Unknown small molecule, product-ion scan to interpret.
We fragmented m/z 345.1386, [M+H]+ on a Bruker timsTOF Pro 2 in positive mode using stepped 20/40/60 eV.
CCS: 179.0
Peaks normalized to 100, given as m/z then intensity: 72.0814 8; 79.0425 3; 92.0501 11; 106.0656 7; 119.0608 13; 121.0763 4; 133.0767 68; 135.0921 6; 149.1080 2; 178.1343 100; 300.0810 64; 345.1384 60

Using [M+H]+, the arithmetic 345.1386 - 1.0073 gives 344.1313 Da for M.
Elemental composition C17H20N4O2S (+1.8 ppm, RDBE 10), picked from 72 formulas within 10 ppm.
How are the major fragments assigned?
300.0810 C15H14N3O2S+, loss of dimethylamine or ethylamine (C2H7N)
178.1343 C10H16N3+, loss of C7H5NO2S
133.0767 C8H9N2+, loss of C9H12N2O2S
119.0608 C7H7N2+, loss of C10H14N2O2S
92.0501 C6H6N+, loss of C11H15N3O2S
Possible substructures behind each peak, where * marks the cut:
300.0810 *CCN(Cc1ccccn1)S(=O)(=O)c1ccc(C#N)cc1
178.1343 *N(CCN(C)C)Cc1ccccn1
133.0767 *CCN(*)Cc1ccccn1
119.0608 *CN(*)Cc1ccccn1
All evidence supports C17H20N4O2S with the connectivity CN(C)CCN(Cc1ccccn1)S(=O)(=O)c1ccc(C#N)cc1.
